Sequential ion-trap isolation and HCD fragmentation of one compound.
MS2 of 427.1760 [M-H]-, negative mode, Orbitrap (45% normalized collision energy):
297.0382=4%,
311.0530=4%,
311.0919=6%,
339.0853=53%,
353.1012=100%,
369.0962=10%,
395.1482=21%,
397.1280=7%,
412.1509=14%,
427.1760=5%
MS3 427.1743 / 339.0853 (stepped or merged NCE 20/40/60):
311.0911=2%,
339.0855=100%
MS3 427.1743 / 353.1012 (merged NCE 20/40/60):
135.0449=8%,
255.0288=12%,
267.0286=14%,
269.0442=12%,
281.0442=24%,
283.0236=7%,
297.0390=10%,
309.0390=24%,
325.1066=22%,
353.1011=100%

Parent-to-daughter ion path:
C24H27O7-, minus C5H12O gives C19H15O6-
C24H27O7-, minus C4H10O gives C20H17O6-
- Write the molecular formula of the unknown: C24H28O7
- Molecular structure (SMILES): COc1c(O)cc2oc3cc(O)c(CC=C(C)C)c(O)c3c(=O)c2c1CCC(C)(C)O
- Compound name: Garcinone d
- Genus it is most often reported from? Garcinia
